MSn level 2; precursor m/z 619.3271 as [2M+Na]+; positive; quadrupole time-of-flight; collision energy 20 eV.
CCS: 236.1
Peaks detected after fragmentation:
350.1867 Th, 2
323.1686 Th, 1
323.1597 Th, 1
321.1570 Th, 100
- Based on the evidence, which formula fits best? C18H22N2O2
- Precursor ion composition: C36H44N4NaO4+
- Rings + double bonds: 9
